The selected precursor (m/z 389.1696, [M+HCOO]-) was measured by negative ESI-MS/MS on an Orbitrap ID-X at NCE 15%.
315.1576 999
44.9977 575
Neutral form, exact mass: 344.1709. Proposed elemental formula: C15H20N8O2. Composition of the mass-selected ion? C16H21N8O4-. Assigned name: 2-(dimethylamino)-1-{4-[5-(1H-1,2,3,4-tetrazol-1-yl)pyridine-2-carbonyl]piperazin-1-yl}ethan-1-one. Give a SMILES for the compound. CN(C)CC(=O)N1CCN(C(=O)c2ccc(-n3cnnn3)cn2)CC1.
